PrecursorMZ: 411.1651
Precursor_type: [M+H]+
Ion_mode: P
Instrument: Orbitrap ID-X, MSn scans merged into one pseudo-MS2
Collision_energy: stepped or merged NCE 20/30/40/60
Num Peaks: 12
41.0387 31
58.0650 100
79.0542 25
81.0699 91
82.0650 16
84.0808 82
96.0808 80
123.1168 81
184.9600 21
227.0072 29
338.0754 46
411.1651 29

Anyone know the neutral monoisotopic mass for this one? 410.1569. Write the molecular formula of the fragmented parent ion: C20H32BrN2O2+. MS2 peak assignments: 338.0754 C16H21BrNO2+; 227.0072 C10H12BrO+; 123.1168 C9H15+; 96.0808 C6H10N+; 84.0808 C5H10N+; 81.0699 C6H9+; 58.0650 C3H8N+; 41.0387 C3H5+. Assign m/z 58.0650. C3H8N+. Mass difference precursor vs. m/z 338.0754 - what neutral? C4H11N. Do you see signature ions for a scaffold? 84.0808 = tetrahydropyridinium (piperidine type). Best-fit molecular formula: C20H31BrN2O2. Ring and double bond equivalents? 6. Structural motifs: amide, secondary amine, benzene ring, piperidine, aryl bromide. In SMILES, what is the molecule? CC(C)c1ccc(OCC(=O)NC2CC(C)(C)NC(C)(C)C2)c(Br)c1.
